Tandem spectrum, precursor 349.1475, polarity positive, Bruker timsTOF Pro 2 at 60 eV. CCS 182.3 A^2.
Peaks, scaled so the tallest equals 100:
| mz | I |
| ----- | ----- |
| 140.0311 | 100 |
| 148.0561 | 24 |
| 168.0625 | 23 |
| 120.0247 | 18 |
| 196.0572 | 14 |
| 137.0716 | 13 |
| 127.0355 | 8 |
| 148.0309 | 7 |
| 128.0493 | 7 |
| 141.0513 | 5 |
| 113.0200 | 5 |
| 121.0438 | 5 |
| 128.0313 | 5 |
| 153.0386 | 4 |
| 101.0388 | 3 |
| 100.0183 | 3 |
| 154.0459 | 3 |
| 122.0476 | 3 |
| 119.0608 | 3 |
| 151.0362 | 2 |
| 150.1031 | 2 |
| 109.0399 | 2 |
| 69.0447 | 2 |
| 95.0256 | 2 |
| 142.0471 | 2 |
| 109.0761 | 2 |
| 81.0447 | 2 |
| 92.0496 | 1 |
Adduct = [M+H]+
Formula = C17H18F2N4O2
Name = N-[1-(2,6-difluorophenyl)-5-oxopyrrolidin-3-yl]-5-(propan-2-yl)-1H-pyrazole-4-carboxamide
Smiles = CC(C)c1[nH]ncc1C(=O)NC1CC(=O)N(c2c(F)cccc2F)C1
